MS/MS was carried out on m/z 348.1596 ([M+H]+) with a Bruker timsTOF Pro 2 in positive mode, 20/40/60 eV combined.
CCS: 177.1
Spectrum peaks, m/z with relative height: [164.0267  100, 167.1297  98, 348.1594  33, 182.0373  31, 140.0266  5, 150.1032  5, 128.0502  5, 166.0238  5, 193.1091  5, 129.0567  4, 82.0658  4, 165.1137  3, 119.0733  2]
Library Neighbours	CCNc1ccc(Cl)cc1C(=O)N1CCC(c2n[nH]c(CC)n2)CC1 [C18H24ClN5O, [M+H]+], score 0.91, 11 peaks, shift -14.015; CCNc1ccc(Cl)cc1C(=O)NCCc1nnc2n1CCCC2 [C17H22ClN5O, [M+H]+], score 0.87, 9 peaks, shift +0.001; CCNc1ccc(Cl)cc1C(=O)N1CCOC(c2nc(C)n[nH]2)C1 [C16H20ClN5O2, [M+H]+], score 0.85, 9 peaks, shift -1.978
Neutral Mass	347.1513
Candidate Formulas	C10H21F4N7S (+2.3 ppm), C17H22ClN5O (+3.0 ppm), C9H26ClN7O3S (+4.9 ppm), C18H25N3S2 (+9.6 ppm); 59 CHNOPSFCl formulas within 10 ppm
Formula	C17H22ClN5O
Name	4-chloro-N-ethyl-2-[4-(4-methyl-4H-1,2,4-triazol-3-yl)piperidine-1-carbonyl]aniline
Smiles	O=C(c1cc(Cl)ccc1NCC)N1CCC(c2nncn2C)CC1
